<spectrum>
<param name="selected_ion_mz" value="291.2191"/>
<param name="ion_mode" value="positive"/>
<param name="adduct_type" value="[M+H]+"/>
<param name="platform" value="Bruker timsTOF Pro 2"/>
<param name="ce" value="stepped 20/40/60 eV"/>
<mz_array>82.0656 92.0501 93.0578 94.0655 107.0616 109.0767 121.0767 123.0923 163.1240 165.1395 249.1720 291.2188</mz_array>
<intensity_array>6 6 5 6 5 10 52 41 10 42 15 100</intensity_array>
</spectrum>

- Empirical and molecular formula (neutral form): C16H26N4O
- Title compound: 1,3-dimethyl-4-({6-[methyl(propan-2-yl)amino]pyridin-3-yl}methyl)piperazin-2-one
- Candidate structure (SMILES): CC1C(=O)N(C)CCN1Cc1ccc(N(C)C(C)C)nc1
